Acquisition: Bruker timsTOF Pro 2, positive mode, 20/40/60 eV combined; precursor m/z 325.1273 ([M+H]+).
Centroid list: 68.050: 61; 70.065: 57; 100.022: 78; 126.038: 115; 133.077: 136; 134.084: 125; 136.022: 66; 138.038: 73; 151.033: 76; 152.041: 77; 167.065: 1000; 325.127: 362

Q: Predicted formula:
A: C13H20N6S2
Q: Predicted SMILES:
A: s1cc(CSc2nnc(N)n2C(C)C)nc1N(C)C1CC1
